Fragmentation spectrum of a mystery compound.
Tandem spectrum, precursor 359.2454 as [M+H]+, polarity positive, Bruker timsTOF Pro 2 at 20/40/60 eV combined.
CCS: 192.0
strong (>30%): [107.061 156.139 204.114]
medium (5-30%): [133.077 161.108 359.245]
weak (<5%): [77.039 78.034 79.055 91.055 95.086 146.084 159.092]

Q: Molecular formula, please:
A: C20H30N4O2
Q: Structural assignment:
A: COCC1(C2CCC2)CN(C(=O)NC2CCN(c3ccccn3)CC2)C1
